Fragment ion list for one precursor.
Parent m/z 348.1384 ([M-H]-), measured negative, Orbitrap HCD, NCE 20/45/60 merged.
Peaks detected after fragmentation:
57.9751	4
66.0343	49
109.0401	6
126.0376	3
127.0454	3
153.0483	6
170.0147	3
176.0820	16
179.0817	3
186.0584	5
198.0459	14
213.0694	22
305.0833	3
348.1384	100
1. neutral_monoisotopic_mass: 349.1460
2. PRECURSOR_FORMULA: C17H22N3O3S-
3. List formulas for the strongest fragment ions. 213.0694 C9H13N2O2S-, 198.0459 C8H10N2O2S-, 186.0584 C8H12NO2S-, 153.0483 C7H9N2S-, 66.0343 C4H4N-
4. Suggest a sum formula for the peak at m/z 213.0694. C9H13N2O2S-
5. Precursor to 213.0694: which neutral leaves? C8H9NO
6. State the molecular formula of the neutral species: C17H23N3O3S
7. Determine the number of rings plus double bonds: 8
8. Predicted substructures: ester, amide, methoxy, thiazole
9. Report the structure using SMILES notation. C(CC(=O)Nc1nc(C(=O)OC)c(CC(C)C)s1)Cn1cccc1
10. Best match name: methyl 5-isobutyl-2-{[4-(1H-pyrrol-1-yl)butanoyl]amino}-1,3-thiazole-4-carboxylate
